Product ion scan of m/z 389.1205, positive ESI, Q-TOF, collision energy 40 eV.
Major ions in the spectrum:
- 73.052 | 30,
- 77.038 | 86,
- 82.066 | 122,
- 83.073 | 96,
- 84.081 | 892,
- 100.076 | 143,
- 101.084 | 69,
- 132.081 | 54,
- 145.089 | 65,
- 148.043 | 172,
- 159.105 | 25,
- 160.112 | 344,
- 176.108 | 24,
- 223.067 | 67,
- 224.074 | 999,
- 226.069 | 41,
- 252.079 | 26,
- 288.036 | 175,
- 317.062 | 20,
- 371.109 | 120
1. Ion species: [M+H]+
2. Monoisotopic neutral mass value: 388.1127
3. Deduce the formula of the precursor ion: C16H25N2O5S2+
4. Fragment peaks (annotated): 371.109 C16H23N2O4S2+; 288.036 C11H14NO4S2+; 224.074 C11H14NO2S+; 148.043 C5H10NO2S+; 100.076 C5H10NO+; 84.081 C5H10N+; 83.073 C5H9N+; 82.066 C5H8N+
5. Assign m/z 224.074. C11H14NO2S+
6. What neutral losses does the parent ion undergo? H2O (water) to 371.109
7. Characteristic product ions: 84.081 = tetrahydropyridinium (piperidine type); 77.038 = phenyl
8. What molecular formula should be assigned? C16H24N2O5S2
9. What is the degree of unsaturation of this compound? 6
10. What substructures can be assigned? alcohol, sulfonamide, benzene ring, piperidine, pyrrolidine
11. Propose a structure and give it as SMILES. O=S(=O)(c1ccc(S(=O)(=O)N2CCC(CO)C2)cc1)N1CCCCC1
